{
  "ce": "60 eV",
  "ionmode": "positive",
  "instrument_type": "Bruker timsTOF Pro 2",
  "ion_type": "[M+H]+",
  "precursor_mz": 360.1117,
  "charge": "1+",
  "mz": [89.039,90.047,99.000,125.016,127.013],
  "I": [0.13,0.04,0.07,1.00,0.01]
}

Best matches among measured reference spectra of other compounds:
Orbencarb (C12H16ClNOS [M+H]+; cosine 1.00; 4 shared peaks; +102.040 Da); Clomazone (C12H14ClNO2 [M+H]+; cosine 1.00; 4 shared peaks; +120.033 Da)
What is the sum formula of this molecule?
C18H18ClN3O3
Fragment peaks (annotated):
125.016 C7H6Cl+, 90.047 C7H6+, 89.039 C7H5+
Anyone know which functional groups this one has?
carboxylic acid, amide, benzene ring, aryl chloride
Elucidated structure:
O=C(O)c1cnc(C(=O)N(Cc2ccccc2Cl)C2CCCC2)cn1
Chemical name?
5-{[(2-chlorophenyl)methyl](cyclopentyl)carbamoyl}pyrazine-2-carboxylic acid
